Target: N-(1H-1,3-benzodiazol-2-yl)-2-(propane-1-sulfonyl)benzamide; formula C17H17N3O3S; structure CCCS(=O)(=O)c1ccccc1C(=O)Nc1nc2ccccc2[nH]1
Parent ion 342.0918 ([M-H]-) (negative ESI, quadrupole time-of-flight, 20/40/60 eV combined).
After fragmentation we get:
{107.016 / 4, 107.027 / 4, 132.057 / 100, 141.000 / 4, 158.034 / 13, 209.024 / 8, 209.030 / 15, 234.070 / 4}
Collision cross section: 178.9
